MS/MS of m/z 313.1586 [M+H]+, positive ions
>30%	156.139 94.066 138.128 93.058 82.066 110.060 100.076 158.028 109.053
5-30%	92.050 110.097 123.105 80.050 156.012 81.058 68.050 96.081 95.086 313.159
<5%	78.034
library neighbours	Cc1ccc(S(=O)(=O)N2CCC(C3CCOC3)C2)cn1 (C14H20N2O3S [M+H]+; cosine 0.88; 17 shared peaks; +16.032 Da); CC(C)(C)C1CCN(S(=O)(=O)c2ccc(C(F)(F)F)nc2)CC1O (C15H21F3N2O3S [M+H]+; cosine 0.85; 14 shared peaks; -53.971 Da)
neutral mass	312.1508
formula	C15H24N2O3S
precursor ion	C15H25N2O3S+
fragments	158.028 C6H8NO2S+; 156.139 C9H18NO+; 138.128 C9H16N+; 100.076 C5H10NO+; 94.066 C6H8N+; 93.058 C6H7N+; 92.050 C6H6N+; 82.066 C5H8N+
rdbe	5
smiles	Cc1ccc(S(=O)(=O)N2CCC(C(C)(C)C)C(O)C2)cn1
instrument	Bruker timsTOF Pro 2
collision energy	40 eV
ccs	175.0
